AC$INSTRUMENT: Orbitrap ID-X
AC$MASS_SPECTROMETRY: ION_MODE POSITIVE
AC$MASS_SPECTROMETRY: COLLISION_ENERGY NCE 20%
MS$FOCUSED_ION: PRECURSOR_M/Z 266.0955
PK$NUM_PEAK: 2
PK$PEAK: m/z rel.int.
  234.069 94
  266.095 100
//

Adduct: [M+H]+
Formula: C12H15N3O2S
Fragments: 234.069 C11H12N3OS+
Class: Benzimidazoles / 2-benzimidazolylcarbamic acid esters
Groups: methoxy, carbamate, thioether, benzene ring, imidazole
Smiles: CCCSc1ccc2nc(NC(=O)OC)[nH]c2c1
Name: albendazole
